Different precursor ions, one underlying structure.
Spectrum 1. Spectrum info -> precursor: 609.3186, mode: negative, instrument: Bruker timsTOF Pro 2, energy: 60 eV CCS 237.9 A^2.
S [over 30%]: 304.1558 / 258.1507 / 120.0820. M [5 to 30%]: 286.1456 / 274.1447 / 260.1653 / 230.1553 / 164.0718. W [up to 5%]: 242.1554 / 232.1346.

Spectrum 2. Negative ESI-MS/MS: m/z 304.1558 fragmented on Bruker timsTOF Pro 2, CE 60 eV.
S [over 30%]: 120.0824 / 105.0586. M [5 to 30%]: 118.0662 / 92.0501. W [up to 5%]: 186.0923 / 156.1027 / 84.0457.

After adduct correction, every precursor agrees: 305.1629 from 609.3186 as [2M-H]-; 305.1631 from 304.1558 as [M-H]-.
1. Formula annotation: C17H23NO4
2. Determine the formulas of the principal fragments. from the [2M-H]- precursor, 304.1558 C17H22NO4-; 260.1653 C16H22NO2-; 258.1507 C16H20NO2-; 164.0718 C9H10NO2-; 120.0820 C8H10N-
3. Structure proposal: CC(C)C1OCCC1C(=O)Nc1cccc(CCC(=O)O)c1
4. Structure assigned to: 3-{3-[2-(propan-2-yl)oxolane-3-amido]phenyl}propanoic acid
